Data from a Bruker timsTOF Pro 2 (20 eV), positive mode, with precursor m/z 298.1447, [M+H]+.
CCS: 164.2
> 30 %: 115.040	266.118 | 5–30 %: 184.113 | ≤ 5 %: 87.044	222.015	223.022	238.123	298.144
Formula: C18H19NO3
Name: methyl 3-({[1,1'-biphenyl]-2-yl}(methyl)carbamoyl)propanoate
Smiles: c1ccccc1-c1ccccc1N(C)C(=O)CCC(=O)OC
